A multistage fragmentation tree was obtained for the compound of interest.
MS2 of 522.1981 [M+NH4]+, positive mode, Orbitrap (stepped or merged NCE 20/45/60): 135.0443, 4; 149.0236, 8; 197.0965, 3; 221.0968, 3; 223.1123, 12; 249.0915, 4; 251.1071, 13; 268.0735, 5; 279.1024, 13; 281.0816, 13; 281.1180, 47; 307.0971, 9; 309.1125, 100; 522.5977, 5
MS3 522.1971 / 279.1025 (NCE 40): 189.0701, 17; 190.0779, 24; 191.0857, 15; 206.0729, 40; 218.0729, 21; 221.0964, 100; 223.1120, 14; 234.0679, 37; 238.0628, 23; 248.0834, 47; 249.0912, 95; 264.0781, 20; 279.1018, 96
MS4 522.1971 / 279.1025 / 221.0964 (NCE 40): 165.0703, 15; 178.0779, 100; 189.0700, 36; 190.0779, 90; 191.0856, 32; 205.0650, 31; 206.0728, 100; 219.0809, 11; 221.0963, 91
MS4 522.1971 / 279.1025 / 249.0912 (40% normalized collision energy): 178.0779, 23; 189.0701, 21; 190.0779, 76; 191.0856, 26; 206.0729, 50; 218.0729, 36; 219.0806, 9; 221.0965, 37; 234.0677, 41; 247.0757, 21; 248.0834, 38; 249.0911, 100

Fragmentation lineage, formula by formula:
C25H32NO11+, minus C7H17NO8 gives C18H15O3+, minus C2H2O2 gives C16H13O+
C25H32NO11+, minus C7H17NO8 gives C18H15O3+, minus CH2O gives C17H13O2+
Q: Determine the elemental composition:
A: C25H28O11
Q: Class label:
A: Phenylpropanoids and polyketides > 2-arylbenzofuran flavonoids
Q: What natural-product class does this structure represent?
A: Shikimates and Phenylpropanoids; Lignans
Q: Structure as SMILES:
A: COc1cc(C(O)CCOC2OC(CO)C(O)C(O)C2O)cc2cc(-c3ccc4c(c3)OCO4)oc12
Q: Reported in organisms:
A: Styrax obassis
